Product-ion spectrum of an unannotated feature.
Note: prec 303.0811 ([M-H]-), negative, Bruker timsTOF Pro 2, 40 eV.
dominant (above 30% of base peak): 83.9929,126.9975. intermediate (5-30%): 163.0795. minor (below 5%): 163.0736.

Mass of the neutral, [M-H]- basis: 303.0811 + 1.0073 = 304.0884 Da
Elemental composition C15H16N2O3S (+0.7 ppm, RDBE 9), picked from 60 formulas within 10 ppm.
Candidate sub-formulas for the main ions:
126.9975 C4H3N2OS-, loss of C11H12O2
83.9929 C3H2NS-, loss of C12H13NO3
Fragment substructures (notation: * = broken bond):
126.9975 *NC(=O)c1cscn1
83.9929 *c1cscn1
Here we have 2-[(2-methylphenyl)methyl]-3-[(1,3-thiazol-4-yl)formamido]propanoic acid, C15H16N2O3S, whose SMILES is c1ccc(CC(CNC(=O)c2cscn2)C(=O)O)c(C)c1.
